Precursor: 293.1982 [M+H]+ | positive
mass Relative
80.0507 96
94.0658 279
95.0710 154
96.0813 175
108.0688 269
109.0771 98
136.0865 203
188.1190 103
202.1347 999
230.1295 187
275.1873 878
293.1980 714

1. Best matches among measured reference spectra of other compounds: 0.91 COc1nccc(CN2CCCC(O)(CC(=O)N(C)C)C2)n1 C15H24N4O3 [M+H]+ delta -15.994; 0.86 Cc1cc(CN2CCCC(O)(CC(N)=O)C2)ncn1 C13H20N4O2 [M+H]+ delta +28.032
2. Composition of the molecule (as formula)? C15H24N4O2
3. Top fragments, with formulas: 275.1873 C15H23N4O+; 202.1347 C12H16N3+; 136.0865 C7H10N3+; 108.0688 C6H8N2+; 94.0658 C6H8N+
4. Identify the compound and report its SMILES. Cc1cc(CN2CCCC(O)(CC(=O)N(C)C)C2)ncn1
5. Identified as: 2-{3-hydroxy-1-[(6-methylpyrimidin-4-yl)methyl]piperidin-3-yl}-N,N-dimethylacetamide
6. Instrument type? Bruker timsTOF Pro 2
7. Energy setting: 20/40/60 eV combined
8. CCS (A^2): 170.9
